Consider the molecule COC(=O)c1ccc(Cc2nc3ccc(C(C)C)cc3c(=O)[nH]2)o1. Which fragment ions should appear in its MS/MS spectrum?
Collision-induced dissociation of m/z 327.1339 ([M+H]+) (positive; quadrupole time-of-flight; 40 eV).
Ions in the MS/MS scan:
| m/z | rel. int. | ion |
|---|---|---|
| 239.1186 | 999 | C15H15N2O+ |
| 225.1028 | 923 | C14H13N2O+ |
| 210.0795 | 371 | C13H10N2O+ |
| 267.1136 | 318 | C16H15N2O2+ |
| 224.0947 | 175 |  |
| 197.0714 | 141 | C12H9N2O+ |
| 295.1084 | 136 | C17H15N2O3+ |
| 225.0661 | 116 | C13H9N2O2+ |
| 223.0875 | 110 | C14H11N2O+ |
| 186.0792 | 89 | C11H10N2O+ |
CCS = 180.7
